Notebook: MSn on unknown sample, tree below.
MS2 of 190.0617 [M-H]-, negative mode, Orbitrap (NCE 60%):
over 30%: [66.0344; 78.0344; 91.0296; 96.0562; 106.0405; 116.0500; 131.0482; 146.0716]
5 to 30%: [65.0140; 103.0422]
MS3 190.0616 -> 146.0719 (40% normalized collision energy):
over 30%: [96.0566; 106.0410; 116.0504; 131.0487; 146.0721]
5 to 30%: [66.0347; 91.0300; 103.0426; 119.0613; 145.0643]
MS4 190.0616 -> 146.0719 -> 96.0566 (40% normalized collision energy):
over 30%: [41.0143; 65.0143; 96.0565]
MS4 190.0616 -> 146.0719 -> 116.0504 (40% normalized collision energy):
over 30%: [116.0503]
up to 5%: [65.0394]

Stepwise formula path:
C9H8N3O2- -(CO2)-> C8H8N3- -(C4H2)-> C4H6N3-
C9H8N3O2- -(CO2)-> C8H8N3- -(H2N2)-> C8H6N-
{"formula": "C9H9N3O2", "smiles": "c12cc(C)nn1c(C)c(C(=O)O)cn2"}
